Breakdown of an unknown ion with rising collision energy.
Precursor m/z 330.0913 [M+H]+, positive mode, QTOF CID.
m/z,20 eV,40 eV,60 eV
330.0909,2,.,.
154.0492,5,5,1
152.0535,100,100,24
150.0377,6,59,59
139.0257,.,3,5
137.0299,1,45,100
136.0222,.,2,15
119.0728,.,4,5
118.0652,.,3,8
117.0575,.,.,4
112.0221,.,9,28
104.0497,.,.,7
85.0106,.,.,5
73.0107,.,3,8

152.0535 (C8H10NS+) dominates at low energy and 137.0299 (C7H7NS+) at high energy.
FRAGMENTS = 152.0535 C8H10NS+; 150.0377 C8H8NS+; 137.0299 C7H7NS+; 136.0222 C7H6NS+; 112.0221 C5H6NS+
FORMULA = C16H15N3O3S
SMILES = Cc1cnc(C(NC(=O)c2cc(-c3ccco3)on2)C2CC2)s1
